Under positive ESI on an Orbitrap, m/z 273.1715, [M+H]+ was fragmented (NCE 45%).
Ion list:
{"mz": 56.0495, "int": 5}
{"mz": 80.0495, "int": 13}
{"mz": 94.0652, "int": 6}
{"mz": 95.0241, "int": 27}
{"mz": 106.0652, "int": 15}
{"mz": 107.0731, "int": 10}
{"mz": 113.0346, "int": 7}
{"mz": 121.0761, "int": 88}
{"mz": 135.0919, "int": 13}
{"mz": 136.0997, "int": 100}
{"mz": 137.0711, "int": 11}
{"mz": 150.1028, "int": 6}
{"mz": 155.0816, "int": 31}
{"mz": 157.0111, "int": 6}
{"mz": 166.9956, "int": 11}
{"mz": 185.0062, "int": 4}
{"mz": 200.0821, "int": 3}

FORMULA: C15H20N4O
SMILES: n1(C(C)C)ccc(C(=O)N(C)C(C)c2ccncc2)n1
